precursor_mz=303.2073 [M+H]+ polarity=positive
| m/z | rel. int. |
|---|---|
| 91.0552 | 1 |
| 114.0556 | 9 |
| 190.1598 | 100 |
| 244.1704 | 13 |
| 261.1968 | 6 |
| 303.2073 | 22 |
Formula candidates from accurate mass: C15H27FN2O3 (-1.8 ppm), C18H26N2O2 (+2.0 ppm), C8H24F2N8O2 (+3.3 ppm), C17H31ClO2 (-4.1 ppm), C15H30N2O2S (-9.2 ppm); 10 CHNOPSFCl formulas within 10 ppm
Identify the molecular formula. C18H26N2O2
Assign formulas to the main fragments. 244.1704 C16H22NO+; 190.1598 C13H20N+; 114.0556 C5H8NO2+
Can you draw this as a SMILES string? CCC(c1ccccc1)C1CCCN1C(=O)CCNC(C)=O
Which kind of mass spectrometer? Bruker timsTOF Pro 2
Which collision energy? 20 eV
CCS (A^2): 168.3
